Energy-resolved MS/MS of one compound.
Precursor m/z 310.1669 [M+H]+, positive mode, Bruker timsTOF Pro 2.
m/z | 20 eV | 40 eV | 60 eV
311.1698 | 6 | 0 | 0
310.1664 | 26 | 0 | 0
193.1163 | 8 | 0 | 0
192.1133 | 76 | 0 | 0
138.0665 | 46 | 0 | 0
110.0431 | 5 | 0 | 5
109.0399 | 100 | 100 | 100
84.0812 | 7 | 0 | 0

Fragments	192.1133 C10H14N3O+, 138.0665 C6H8N3O+, 109.0399 C5H5N2O+
Formula	C17H19N5O
Smiles	Cn1ccc(C(=O)N2CCC(Nc3ccccc3C#N)CC2)n1
Name	2-{[1-(1-methyl-1H-pyrazole-3-carbonyl)piperidin-4-yl]amino}benzonitrile
